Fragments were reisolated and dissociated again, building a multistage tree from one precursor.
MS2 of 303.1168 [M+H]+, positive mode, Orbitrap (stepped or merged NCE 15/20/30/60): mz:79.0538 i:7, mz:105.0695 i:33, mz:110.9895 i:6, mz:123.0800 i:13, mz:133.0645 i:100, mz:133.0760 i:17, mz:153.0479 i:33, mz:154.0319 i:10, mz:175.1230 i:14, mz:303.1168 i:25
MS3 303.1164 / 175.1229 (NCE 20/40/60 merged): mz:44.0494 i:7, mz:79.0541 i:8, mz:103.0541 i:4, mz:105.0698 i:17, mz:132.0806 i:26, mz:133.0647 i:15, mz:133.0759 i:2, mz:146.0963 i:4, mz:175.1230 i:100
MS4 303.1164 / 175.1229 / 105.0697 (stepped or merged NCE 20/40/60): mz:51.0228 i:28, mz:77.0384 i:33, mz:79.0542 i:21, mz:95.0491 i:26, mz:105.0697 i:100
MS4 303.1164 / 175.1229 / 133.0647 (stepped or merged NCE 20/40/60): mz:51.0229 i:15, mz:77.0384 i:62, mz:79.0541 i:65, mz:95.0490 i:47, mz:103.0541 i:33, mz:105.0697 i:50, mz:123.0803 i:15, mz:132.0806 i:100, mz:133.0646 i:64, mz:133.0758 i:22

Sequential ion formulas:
C16H19N2O2S+, minus C5H4O2S gives C11H15N2+, minus C3H6N2 gives C8H9+
formula: C16H18N2O2S
smiles: Cc1ccc(C(=O)NCCNC(=O)c2cccs2)cc1C
